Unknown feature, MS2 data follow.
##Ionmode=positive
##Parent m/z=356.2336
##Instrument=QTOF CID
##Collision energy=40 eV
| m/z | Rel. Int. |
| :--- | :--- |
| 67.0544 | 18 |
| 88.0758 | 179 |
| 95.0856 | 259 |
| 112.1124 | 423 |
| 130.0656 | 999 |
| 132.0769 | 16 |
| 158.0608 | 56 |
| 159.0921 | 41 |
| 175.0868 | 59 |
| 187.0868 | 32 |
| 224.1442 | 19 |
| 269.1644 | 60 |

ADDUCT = [M+H]+
NEUTRAL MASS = 355.2260
PRECURSOR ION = C21H30N3O2+
FRAGMENTS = 269.1644 C17H21N2O+, 130.0656 C9H8N+, 112.1124 C7H14N+, 95.0856 C7H11+, 88.0758 C4H10NO+
NEUTRAL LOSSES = C4H9NO (morpholine) to 269.1644
DIAGNOSTIC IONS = 130.0656 = indolylmethyl (quinolinium)
FORMULA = C21H29N3O2
RDBE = 9
GROUPS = amide; tertiary amine; benzene ring; indole; morpholine
SMILES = O=C(Cc1c[nH]c2ccccc12)NCC1(N2CCOCC2)CCCCC1
NAME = 2-(1H-indol-3-yl)-N-{[1-(morpholin-4-yl)cyclohexyl]methyl}acetamide
